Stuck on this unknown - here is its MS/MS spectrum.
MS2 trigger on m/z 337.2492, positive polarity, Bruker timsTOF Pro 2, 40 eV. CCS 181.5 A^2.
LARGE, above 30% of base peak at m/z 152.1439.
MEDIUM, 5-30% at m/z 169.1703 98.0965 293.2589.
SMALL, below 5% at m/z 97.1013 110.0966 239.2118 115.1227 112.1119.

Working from [M+H]+: M = 337.2492 - 1.0073 = 336.2419 Da.
Within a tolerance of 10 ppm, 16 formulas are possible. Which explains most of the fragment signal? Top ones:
C19H32N2O3 +1.9 ppm, 100%
C13H33N6O2P +4.9 ppm, 100%
C12H29FN8O2 +6.5 ppm, 100%
Result: C19H32N2O3 (+1.9 ppm, RDBE 5). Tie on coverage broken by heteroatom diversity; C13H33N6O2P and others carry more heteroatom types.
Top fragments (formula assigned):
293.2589 C18H33N2O+, loss of carbon dioxide (CO2)
169.1703 C10H21N2+, loss of C9H12O3
152.1439 C10H18N+, loss of C9H15NO3
98.0965 C6H12N+, loss of C13H21NO3
97.1013 C7H13+, loss of C12H20N2O3
These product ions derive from O=C(O)C1(C(=O)NCC2CCN(CC3CC3)CC2)CCCCCC1, molecular formula C19H32N2O3.
